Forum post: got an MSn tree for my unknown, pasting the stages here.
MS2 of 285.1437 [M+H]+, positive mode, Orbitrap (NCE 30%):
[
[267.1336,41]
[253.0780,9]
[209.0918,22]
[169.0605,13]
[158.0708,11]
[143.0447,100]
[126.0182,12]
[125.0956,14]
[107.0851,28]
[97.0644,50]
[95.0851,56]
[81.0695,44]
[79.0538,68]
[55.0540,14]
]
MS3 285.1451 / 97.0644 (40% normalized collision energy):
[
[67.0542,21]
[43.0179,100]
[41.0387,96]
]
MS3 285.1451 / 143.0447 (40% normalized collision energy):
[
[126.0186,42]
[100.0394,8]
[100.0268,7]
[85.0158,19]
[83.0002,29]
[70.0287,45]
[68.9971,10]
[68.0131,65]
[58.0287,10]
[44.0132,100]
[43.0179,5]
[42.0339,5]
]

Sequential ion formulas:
C13H21N2O5+, minus C7H12N2O4 gives C6H9O+
C13H21N2O5+, minus C8H14O2 gives C5H7N2O3+
Question: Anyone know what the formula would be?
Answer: C13H20N2O5
Question: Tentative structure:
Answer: COc1cc(C(=O)NC(CCO)C2CCOCC2)on1
